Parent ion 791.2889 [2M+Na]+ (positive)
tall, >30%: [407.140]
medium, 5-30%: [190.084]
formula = C18H22F2N2O5
fragments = 190.084 C9H13NNaO2+
smiles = O=C(CN1CCCCCCC1=O)NCc1cc2c(cc1OC(F)F)OCO2
instrument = Bruker timsTOF Pro 2
collision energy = 20/40/60 eV combined
ccs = 265.5
